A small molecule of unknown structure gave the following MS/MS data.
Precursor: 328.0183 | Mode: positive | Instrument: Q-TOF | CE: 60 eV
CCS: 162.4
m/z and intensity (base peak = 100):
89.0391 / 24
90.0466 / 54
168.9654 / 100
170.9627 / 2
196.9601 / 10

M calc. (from [M+H]+): 328.0183 - 1.0073 = 327.0110 Da
The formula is C13H14BrNO4 (+1.2 ppm, RDBE 7).
Interpreting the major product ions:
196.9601 C8H6BrO+, loss of C5H9NO3
168.9654 C7H6Br+, loss of C6H9NO4
90.0466 C7H6+, loss of C6H9BrNO4
89.0391 C7H5+, loss of C6H10BrNO4
Our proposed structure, Cc1ccc(Br)cc1C(=O)N1CCOC(C(=O)O)C1, matches the formula C13H14BrNO4.
Stereoisomers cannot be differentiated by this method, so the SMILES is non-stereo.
